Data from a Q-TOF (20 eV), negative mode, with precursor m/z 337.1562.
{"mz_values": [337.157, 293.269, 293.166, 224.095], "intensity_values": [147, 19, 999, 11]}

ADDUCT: [M-H]-
FORMULA: C20H22N2O3
FRAGMENTS: 293.166 C19H21N2O-
GROUPS: carboxylic acid; amide; benzene ring; pyridine
SMILES: Cc1nc(C(=O)N(Cc2ccccc2)C(C)C2CC2)ccc1C(=O)O
